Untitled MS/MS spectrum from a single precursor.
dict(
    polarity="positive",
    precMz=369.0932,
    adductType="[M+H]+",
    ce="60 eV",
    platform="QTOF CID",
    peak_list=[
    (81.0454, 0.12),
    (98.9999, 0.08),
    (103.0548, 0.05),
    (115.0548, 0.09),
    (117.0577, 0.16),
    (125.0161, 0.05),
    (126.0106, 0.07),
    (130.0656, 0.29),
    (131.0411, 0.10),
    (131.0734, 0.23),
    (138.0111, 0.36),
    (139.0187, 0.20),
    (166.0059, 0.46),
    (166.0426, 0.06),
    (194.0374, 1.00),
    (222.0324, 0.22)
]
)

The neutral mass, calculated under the [M+H]+ assumption, is 369.0932 - 1.0073 = 368.0859 Da.
Q: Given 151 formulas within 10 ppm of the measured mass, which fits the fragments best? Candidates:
C9H15ClF2N10S +0.2 ppm, 100%
C11H13ClN10O3 -0.4 ppm, 100%
C11H12F4N6O4 +0.8 ppm, 100%
C16H15ClF2N4O2 +2.1 ppm, 100%
Coverage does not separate C16H15ClF2N4O2 from C11H13ClN10O3; the formula is C16H15ClF2N4O2 (+2.1 ppm, RDBE 10).
With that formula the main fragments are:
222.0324 C11H9ClNO2+, loss of C5H7F2N3
166.0059 C8H5ClNO+, loss of C8H11F2N3O
131.0411 C5H5F2N2+, loss of C11H11ClN2O2
130.0656 C9H8N+, loss of C7H8ClF2N3O2
126.0106 C6H5ClN+, loss of C10H11F2N3O2
Pieces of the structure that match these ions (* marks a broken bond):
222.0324 *C(=O)c1cc(N2CCCC2=O)ccc1Cl
166.0059 *CNC(=O)c1cc(*)ccc1Cl
131.0411 *Cc1nccn1C(F)F
The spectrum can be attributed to 2-chloro-N-{[1-(difluoromethyl)-1H-imidazol-2-yl]methyl}-5-(2-oxopyrrolidin-1-yl)benzamide, C16H15ClF2N4O2, O=C(NCc1nccn1C(F)F)c1cc(N2CCCC2=O)ccc1Cl.
